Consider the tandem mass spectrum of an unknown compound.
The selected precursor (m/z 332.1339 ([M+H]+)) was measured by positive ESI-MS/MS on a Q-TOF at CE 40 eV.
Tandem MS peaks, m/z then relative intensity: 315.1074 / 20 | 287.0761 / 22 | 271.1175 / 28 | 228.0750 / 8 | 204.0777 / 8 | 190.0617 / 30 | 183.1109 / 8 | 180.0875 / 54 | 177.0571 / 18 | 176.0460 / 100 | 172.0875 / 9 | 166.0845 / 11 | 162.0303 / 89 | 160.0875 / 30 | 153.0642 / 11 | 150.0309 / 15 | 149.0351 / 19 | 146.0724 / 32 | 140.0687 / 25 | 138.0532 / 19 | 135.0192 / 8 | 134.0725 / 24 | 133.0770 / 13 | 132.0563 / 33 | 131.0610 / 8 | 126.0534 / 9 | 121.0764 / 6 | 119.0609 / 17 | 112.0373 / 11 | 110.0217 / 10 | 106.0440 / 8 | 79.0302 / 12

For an [M+H]+ ion, the uncharged species has mass 332.1339 - 1.0073 = 331.1266 Da.
Of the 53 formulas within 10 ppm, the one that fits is C13H16F3N5O2 (+3.1 ppm, RDBE 7).
Fragment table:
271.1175 C12H14F3N4+, loss of CH3NO2
190.0617 C9H8N3O2+, loss of C4H9F3N2
180.0875 C7H10N5O+, loss of C6H7F3O
176.0460 C8H6N3O2+, loss of C5H11F3N2
162.0303 C7H4N3O2+, loss of C6H13F3N2
160.0875 C9H10N3+, loss of C4H7F3N2O2
140.0687 C5H9F3N+, loss of C8H8N4O2
Identified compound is 3-[4-(2,2,2-trifluoroethyl)-1,4-diazepane-1-carbonyl]pyrazine-2-carboxamide; C13H16F3N5O2; NC(=O)c1nccnc1C(=O)N1CCCN(CC(F)(F)F)CC1
